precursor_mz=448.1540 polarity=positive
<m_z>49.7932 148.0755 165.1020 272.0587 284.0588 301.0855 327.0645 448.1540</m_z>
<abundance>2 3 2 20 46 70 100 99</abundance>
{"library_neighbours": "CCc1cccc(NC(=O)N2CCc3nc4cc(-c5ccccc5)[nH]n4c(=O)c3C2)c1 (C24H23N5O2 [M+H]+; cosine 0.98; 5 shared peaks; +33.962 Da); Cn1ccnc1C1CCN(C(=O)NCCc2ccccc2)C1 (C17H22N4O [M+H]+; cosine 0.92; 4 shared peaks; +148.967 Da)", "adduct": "[M+H]+", "formula": "C24H22ClN5O2", "fragments": "327.0645 C16H12ClN4O2+; 301.0855 C15H14ClN4O+; 284.0588 C15H11ClN3O+; 272.0587 C14H11ClN3O+; 148.0755 C9H10NO+", "smiles": "C(C)c1ccc(NC(=O)N2CCc3nc4cc(-c5ccccc5Cl)[nH]n4c(=O)c3C2)cc1", "instrument": "Orbitrap ID-X", "collision_energy": "NCE 20%"}
